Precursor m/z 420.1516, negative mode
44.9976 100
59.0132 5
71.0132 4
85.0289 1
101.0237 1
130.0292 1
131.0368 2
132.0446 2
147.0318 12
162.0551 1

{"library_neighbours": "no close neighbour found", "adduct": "[M+HCOO]-", "formula": "C16H25NO9", "fragments": "71.0132 C3H3O2-; 59.0132 C2H3O2-; 44.9976 CHO2-", "smiles": "COC1CC(OC2OC(CO)C(O)C(O)C2O)C(=CC#N)C(O)C1OC", "name": "Simmondsin", "main_family": "Simmondsiaceae", "instrument": "Orbitrap ID-X", "collision_energy": "NCE 60%"}
